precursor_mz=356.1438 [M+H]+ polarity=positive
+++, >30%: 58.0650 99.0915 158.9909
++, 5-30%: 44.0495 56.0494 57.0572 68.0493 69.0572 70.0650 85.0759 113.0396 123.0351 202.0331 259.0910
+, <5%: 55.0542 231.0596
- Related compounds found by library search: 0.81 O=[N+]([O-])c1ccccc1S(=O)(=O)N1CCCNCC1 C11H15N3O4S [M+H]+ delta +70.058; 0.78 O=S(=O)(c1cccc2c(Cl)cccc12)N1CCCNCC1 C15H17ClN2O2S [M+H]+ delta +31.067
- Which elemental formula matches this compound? C16H22FN3O3S
- Major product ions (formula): 158.9909 C6H4FO2S+, 99.0915 C5H11N2+, 70.0650 C4H8N+, 68.0493 C4H6N+, 58.0650 C3H8N+
- Deduced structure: O=C(NC1CCC1)N1CCCN(S(=O)(=O)c2ccc(F)cc2)CC1
- Instrument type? Orbitrap ID-X
- CE: 60% (normalized)
